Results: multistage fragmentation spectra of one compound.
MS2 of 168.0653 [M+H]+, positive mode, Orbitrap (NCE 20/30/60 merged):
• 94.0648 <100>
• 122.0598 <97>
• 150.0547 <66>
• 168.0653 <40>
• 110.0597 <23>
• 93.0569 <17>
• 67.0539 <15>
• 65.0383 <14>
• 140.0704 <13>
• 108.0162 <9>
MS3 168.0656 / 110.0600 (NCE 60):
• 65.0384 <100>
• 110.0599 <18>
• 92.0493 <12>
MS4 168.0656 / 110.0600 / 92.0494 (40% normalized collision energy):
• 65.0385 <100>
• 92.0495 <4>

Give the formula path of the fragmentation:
C8H10NO3+, minus C2H2O2 gives C6H8NO+, minus H2O gives C6H6N+
{"formula": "C8H9NO3", "smiles": "Cc1ccn(CC(=O)O)c(=O)c1"}
